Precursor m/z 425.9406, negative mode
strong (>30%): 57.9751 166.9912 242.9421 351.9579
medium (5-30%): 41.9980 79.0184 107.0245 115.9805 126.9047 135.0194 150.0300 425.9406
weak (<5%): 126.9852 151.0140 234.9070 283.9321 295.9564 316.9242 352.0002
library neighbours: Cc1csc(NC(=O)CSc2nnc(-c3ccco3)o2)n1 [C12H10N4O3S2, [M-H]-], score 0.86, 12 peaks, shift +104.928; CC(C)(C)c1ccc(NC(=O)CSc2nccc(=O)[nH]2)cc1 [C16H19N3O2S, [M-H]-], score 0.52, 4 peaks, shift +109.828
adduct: [M-H]-
formula: C14H10IN3O3S
fragments: 166.9912 C6H3N2O2S-; 126.9047 I-; 57.9751 CNS-
rdbe: 11
smiles: O=C(CSc1nnc(-c2ccco2)o1)Nc1ccc(I)cc1
instrument: Orbitrap ID-X
collision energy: stepped or merged NCE 20/30/60
